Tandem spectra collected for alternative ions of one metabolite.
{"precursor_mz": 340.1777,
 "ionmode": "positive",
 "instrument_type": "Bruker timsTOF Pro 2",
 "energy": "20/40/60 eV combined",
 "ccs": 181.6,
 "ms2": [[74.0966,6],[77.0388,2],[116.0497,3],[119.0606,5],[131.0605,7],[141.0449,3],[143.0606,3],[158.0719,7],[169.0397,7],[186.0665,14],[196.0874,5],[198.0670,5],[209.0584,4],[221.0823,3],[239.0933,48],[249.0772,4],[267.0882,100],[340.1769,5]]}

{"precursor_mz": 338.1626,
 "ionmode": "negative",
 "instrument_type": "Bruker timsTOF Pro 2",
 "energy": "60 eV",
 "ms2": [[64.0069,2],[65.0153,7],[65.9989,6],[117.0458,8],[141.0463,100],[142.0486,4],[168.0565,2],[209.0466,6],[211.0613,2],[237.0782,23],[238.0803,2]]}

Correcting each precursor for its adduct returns 339.1704 from 340.1777 as [M+H]+; 339.1699 from 338.1626 as [M-H]-.
Which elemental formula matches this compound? C18H21N5O2. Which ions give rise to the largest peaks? from the [M+H]+ precursor, 267.0882 C14H11N4O2+; 249.0772 C14H9N4O+; 239.0933 C13H11N4O+; 74.0966 C4H12N+. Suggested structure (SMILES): CC(C)CNC(=O)CCc1nc2c(cnn2-c2ccccc2)c(=O)[nH]1.
